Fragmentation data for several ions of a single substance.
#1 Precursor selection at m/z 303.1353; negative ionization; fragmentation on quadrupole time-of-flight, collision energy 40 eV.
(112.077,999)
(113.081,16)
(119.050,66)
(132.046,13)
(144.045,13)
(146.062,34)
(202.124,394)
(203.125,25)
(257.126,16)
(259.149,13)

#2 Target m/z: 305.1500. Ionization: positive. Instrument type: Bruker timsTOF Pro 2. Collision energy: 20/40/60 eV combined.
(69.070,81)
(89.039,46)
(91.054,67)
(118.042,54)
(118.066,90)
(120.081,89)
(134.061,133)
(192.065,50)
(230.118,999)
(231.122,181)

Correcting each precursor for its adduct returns 304.1426 from 303.1353 as [M-H]-; 304.1427 from 305.1500 as [M+H]+.
Question: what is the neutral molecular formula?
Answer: C16H20N2O4
Question: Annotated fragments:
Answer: from the [M+H]+ precursor, 230.118 C14H16NO2+, 134.061 C8H8NO+, 120.081 C8H10N+, 118.066 C8H8N+, 69.070 C5H9+
Question: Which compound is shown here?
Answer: 2-({4-[(cyclopentylformamido)methyl]phenyl}formamido)acetic acid
Question: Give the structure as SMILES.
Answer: O=C(O)CNC(=O)c1ccc(CNC(=O)C2CCCC2)cc1
